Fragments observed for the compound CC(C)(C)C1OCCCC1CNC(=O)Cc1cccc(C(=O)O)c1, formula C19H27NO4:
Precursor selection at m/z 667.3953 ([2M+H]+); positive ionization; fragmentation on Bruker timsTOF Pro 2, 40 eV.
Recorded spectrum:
M/Z | int %
:--- | :---
334.202 | 100
316.191 | 6
192.066 | 4
180.066 | 16
162.055 | 4
155.144 | 25
99.081 | 2
Collision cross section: 263.0
